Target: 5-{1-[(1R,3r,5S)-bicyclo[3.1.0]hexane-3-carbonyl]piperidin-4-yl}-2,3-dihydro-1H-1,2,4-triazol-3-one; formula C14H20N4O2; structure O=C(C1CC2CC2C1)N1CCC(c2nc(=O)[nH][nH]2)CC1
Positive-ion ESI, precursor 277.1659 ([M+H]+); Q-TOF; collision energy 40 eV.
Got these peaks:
big peaks [30-100%]: 169.109 [C7H13N4O+] 81.070 [C6H9+] | mid-size peaks [5-30%]: 167.094 [C7H11N4O+] 152.082 [C7H10N3O+] 126.066 [C5H8N3O+] 82.066 [C5H8N+] 79.054 [C6H7+] | small peaks [0-5%]: 170.103 77.039 [C6H5+]
